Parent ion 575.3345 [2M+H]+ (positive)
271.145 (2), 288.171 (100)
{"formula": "C16H21N3O2", "fragments": "288.171 C16H22N3O2+", "groups": "amide, alcohol, primary amine, benzene ring, indole, piperidine", "smiles": "NC(Cc1c[nH]c2ccccc12)C(=O)N1CCCC(O)C1", "instrument": "Bruker timsTOF Pro 2", "collision_energy": "20 eV", "ccs": "228.8"}
